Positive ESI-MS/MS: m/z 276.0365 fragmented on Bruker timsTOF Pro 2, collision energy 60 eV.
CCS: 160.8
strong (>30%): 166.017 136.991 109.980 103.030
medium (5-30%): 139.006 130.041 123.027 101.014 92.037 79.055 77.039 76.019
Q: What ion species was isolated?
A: [M+H]+
Q: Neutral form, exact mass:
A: 275.0284
Q: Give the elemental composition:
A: C13H10ClN3S
Q: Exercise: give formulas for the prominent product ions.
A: 166.017 C7H5ClN3+, 136.991 C6H2ClN2+, 109.980 C5HClN+, 103.030 C6H3N2+, 101.014 C6HN2+
Q: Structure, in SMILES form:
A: N#Cc1cnc(N2CCc3sccc3C2)c(Cl)c1
